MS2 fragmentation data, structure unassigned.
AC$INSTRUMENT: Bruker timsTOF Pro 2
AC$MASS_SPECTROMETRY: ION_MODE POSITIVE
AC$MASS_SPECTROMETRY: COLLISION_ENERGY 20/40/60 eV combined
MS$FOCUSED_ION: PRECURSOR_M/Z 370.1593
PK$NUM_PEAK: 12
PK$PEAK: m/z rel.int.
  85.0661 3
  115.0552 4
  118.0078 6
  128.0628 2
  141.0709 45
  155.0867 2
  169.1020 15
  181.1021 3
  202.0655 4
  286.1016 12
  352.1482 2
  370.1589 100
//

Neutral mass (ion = [M+H]+): 370.1593 - 1.0073 = 369.1520 Da.
formula_candidates=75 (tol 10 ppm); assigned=C20H23N3O2S; error=+2.5 ppm; rdbe=11
How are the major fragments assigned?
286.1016 C15H16N3OS+, loss of C5H8O
169.1020 C13H13+, loss of C7H11N3O2S
141.0709 C11H9+, loss of C9H15N3O2S
118.0078 C2H4N3OS+, loss of C18H20O
Annotated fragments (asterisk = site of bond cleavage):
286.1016 *n1c(SCCCc2cccc3ccccc23)n[nH]c1=O
169.1020 *CCCc1cccc2ccccc12
141.0709 *Cc1cccc2ccccc12
118.0078 *Sc1n[nH]c(=O)n1*
Which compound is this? 3-{[3-(naphthalen-1-yl)propyl]sulfanyl}-4-[(oxolan-2-yl)methyl]-4,5-dihydro-1H-1,2,4-triazol-5-one, C20H23N3O2S, SMILES O=c1[nH]nc(SCCCc2cccc3ccccc23)n1CC1CCCO1.
Spatial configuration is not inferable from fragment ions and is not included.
